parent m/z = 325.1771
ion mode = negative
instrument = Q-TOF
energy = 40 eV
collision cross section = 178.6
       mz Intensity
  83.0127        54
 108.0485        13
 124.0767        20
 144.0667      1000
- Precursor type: [M-H]-
- Monoisotopic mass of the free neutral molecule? 326.1842
- Top-ranked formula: C16H26N2O5
- SMILES: C(C(=O)O)C1COCCN1C(=O)C1CCCN(C(=O)CCC)C1
